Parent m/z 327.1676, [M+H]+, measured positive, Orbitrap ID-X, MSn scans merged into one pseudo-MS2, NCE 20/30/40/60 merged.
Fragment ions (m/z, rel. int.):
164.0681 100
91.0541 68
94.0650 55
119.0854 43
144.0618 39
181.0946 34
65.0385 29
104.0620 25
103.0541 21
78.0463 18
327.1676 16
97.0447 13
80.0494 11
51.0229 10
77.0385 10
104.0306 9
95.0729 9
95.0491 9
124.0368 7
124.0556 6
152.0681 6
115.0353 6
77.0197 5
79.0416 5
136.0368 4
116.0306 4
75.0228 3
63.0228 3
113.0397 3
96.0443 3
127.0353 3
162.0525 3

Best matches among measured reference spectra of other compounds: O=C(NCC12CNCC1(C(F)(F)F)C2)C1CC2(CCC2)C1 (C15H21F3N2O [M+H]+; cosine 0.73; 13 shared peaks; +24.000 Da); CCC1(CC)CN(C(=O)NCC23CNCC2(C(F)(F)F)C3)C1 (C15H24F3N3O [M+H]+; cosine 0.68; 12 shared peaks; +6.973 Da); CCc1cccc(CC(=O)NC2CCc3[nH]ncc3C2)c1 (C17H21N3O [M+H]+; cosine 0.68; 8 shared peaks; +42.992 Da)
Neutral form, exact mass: 326.1606
Provide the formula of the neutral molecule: C17H21F3N2O
Major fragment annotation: 164.0681 C7H9F3N+; 94.0650 C6H8N+; 91.0541 C7H7+
Proposed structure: CCc1cccc(CC(=O)NCC23CNCC2(C(F)(F)F)C3)c1
